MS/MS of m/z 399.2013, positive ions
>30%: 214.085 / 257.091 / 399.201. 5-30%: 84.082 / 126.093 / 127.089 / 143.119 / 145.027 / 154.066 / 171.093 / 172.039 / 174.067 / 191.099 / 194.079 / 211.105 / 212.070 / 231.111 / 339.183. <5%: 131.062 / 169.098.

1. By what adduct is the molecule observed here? [M+H]+
2. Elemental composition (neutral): C19H25F3N4O2
3. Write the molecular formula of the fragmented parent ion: C19H26F3N4O2+
4. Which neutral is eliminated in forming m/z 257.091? C7H14N2O
5. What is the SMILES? CC(=O)N1CCC(NC(=O)NC2CCN(c3ccccc3C(F)(F)F)C2)CC1
6. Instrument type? Bruker timsTOF Pro 2
7. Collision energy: 20/40/60 eV combined
8. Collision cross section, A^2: 192.4
